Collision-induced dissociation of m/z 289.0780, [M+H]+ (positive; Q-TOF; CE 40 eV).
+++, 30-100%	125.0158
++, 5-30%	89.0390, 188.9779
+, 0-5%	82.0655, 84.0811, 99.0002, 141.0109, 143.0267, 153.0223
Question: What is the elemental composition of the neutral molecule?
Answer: C12H17ClN2O2S
Question: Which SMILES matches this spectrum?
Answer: Cc1cc(Cl)ccc1S(=O)(=O)N1CCCC1CN
